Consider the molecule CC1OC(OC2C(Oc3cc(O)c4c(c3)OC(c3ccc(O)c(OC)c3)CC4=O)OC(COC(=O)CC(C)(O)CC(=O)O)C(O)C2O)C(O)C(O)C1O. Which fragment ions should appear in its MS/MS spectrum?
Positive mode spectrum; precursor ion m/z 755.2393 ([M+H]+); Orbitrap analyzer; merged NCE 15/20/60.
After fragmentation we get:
strong (>30%): 153.0183 [C7H5O4+] 303.0867 [C16H15O6+]
medium (5-30%): 71.0489 [C4H7O+] 81.0334 [C5H5O+] 83.0489 [C5H7O+] 85.0282 [C4H5O2+] 97.0283 [C5H5O2+] 99.0440 [C5H7O2+] 103.0388 [C4H7O3+] 109.0283 [C6H5O2+] 127.0387 [C6H7O3+] 129.0543 [C6H9O3+] 145.0493 [C6H9O4+] 163.0600 [C6H11O5+] 171.0291 [C7H7O5+] 177.0549 [C10H9O3+] 271.0814 [C12H15O7+] 289.0922 [C12H17O8+] 307.1028 [C12H19O9+] 345.0970 [C18H17O7+]
